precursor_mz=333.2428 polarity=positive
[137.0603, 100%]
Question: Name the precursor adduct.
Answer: [M+H]+
Question: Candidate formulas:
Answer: C14H32N6OS (-0.9 ppm), C21H32O3 (+1.1 ppm), C19H34F2S (+1.8 ppm), C18H33FO4 (-2.3 ppm), C16H33ClN4O (+3.7 ppm); 6 CHNOPSFCl formulas within 5 ppm
Question: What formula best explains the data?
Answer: C21H32O3
Question: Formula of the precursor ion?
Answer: C21H33O3+
Question: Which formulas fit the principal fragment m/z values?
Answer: 137.0603 C8H9O2+
Question: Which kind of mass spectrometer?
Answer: Orbitrap ID-X
Question: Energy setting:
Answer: 20% (normalized)
